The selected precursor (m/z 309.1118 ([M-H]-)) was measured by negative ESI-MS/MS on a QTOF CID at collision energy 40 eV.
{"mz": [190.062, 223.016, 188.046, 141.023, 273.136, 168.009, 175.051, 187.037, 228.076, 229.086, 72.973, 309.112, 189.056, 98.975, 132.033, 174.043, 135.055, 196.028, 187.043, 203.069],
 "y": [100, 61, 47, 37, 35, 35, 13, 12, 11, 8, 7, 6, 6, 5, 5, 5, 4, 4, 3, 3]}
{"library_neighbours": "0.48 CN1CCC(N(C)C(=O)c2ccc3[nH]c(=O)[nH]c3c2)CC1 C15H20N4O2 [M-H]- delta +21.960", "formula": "C14H19ClN4O2", "fragments": "273.136 C14H17N4O2-, 229.086 C9H14ClN4O-, 228.076 C12H10N3O2-, 223.016 C9H6ClN3O2-, 190.062 C9H8N3O2-, 188.046 C9H6N3O2-, 175.051 C9H7N2O2-, 141.023 C6H6ClN2-", "smiles": "CCN1CCCN(C(=O)c2[nH]nc(C3CC3)c2Cl)CC1=O"}
